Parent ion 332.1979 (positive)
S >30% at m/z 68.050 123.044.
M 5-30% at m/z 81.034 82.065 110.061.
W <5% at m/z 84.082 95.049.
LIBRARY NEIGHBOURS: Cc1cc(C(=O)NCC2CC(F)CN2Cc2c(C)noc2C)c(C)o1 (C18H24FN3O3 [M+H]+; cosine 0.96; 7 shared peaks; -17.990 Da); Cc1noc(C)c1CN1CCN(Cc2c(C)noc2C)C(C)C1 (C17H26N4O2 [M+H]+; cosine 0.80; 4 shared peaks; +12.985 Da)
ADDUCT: [M+H]+
NEUTRAL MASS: 331.1896
FORMULA: C18H25N3O3
DIAGNOSTIC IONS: 84.082 = tetrahydropyridinium (piperidine type)
SMILES: Cc1cc(C(=O)NC2CCN(Cc3c(C)noc3C)CC2)c(C)o1
INSTRUMENT: Bruker timsTOF Pro 2
COLLISION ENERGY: 60 eV
CCS: 181.9
